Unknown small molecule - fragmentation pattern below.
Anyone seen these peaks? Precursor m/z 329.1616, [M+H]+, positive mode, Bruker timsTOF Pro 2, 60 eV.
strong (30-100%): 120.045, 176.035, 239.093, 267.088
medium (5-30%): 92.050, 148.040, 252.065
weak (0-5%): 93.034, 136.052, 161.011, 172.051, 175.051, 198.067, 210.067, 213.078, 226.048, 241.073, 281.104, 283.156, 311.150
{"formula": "C17H20N4O3", "smiles": "CCC(CC)c1cc(NC(=O)c2cccc3c2oc(=O)n3C)[nH]n1"}
